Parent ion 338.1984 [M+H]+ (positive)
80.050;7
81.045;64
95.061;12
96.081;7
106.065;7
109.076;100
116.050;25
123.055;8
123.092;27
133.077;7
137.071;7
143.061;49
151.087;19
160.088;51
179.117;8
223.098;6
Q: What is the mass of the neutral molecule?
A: 337.1903
Q: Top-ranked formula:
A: C19H23N5O
Q: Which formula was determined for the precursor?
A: C19H24N5O+
Q: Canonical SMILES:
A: n1cc(C2OCCCC2Nc2ncnc3c(C)cccc23)cn1CC
Q: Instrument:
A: Bruker timsTOF Pro 2
Q: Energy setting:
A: 60 eV
Q: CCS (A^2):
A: 183.2
